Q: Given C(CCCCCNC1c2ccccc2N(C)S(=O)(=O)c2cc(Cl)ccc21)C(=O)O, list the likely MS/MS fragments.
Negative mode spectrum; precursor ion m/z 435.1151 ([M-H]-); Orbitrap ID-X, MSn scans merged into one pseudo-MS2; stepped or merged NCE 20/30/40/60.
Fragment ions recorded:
435.1114	124
371.1518	999
226.0421	211
144.1026	55
142.0869	197
140.0713	61
131.0610	44
71.0134	52
